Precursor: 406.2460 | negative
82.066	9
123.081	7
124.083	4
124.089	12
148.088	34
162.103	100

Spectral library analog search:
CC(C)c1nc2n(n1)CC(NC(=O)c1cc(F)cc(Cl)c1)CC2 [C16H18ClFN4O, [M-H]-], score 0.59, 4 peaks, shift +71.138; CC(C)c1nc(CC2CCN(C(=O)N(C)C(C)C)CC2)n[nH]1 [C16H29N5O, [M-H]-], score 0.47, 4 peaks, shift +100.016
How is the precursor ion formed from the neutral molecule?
[M+HCOO]-
Predicted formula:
C19H31N5O2
Which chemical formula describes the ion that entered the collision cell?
C20H32N5O4-
MS2 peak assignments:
162.103 C9H12N3-, 148.088 C8H10N3-, 124.089 C6H10N3-, 123.081 C8H11O-, 82.066 C5H8N-
Structure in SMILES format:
CC(C)c1nnc2n1CC(NC(=O)N1CCCC(OC3CCC3)C1)CC2
Instrument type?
Bruker timsTOF Pro 2
CE:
60 eV
CCS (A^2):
205.2
